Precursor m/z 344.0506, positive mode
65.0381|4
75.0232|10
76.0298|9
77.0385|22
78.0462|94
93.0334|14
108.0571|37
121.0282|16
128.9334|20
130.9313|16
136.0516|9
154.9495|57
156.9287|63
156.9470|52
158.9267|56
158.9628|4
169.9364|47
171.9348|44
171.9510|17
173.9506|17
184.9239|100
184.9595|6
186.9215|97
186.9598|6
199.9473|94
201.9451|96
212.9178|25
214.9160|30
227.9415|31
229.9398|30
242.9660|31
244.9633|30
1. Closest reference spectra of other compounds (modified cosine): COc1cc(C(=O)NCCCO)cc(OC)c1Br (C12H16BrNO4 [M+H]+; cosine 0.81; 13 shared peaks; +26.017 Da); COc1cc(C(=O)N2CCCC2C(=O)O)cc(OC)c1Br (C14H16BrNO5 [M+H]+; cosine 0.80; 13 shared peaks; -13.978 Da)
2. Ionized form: [M+H]+
3. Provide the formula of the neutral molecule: C14H18BrNO4
4. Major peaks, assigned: 242.9660 C9H8BrO3+, 199.9473 C7H5BrO2+, 171.9510 C6H5BrO+, 169.9364 C6H3BrO+, 154.9495 C6H4Br+, 108.0571 C7H8O+, 93.0334 C6H5O+, 77.0385 C6H5+
5. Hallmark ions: 77.0385 = phenyl
6. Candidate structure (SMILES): COc1cc(Br)c(OC)c(C(=O)NCC2CCCO2)c1
7. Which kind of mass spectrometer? Bruker timsTOF Pro 2
8. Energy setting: 60 eV
9. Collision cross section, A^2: 171.5
